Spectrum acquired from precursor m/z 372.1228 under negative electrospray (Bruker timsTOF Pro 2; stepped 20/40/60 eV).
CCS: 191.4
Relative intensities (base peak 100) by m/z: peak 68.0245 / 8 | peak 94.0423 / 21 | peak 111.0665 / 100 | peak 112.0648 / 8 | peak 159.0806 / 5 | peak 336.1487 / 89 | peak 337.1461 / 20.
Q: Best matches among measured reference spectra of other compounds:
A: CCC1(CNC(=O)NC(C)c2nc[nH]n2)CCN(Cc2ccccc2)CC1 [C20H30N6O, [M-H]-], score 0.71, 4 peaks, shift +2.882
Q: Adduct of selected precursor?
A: [M+Cl]-
Q: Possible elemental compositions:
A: C18H27NOS2 (0.0 ppm), C18H19N5O2 (-1.4 ppm), C10H23F4N5OS (-7.6 ppm); 36 CHNOPSFCl formulas within 10 ppm
Q: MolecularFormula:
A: C18H19N5O2
Q: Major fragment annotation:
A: 336.1487 C18H18N5O2-, 111.0665 C4H7N4-, 68.0245 C2H2N3-
Q: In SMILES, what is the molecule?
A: CC(NC(=O)NCc1ccc(Oc2ccccc2)cc1)c1nc[nH]n1
